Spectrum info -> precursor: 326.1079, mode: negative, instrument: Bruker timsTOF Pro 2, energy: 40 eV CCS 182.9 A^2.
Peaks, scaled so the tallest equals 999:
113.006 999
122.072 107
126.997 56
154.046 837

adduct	[M-H]-
neutral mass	327.1154
candidate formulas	C16H17N5OS (-0.6 ppm), C14H19FN3O3P (+1.1 ppm), C13H15F2N5O3 (+2.7 ppm), C13H23F2NO2S2 (+4.1 ppm), C13H24ClFNO3P (-4.5 ppm); 46 CHNOPSFCl formulas within 10 ppm
formula	C16H17N5OS
fragments	154.046 C6H8N3S-; 122.072 C6H8N3-
groups	amide; nitrile; thioether; benzene ring
smiles	c1cccc(C#N)c1NC(=O)CCSc1nnc(C)n1CC=C
name	N-(2-cyanophenyl)-3-{[5-methyl-4-(prop-2-en-1-yl)-4H-1,2,4-triazol-3-yl]sulfanyl}propanamide
